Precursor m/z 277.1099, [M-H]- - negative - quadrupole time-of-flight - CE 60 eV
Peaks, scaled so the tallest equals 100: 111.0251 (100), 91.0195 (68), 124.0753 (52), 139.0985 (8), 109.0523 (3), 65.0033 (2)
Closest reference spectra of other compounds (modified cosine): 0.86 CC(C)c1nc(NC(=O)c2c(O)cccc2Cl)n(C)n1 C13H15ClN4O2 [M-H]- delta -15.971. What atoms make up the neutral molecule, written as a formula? C13H15FN4O2. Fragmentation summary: 139.0985 C6H11N4-, 111.0251 C6H4FO-, 91.0195 C6H3O-. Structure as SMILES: CC(C)c1nc(NC(=O)c2c(O)cccc2F)n(C)n1. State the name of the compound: 2-fluoro-6-hydroxy-N-[1-methyl-3-(propan-2-yl)-1H-1,2,4-triazol-5-yl]benzamide.
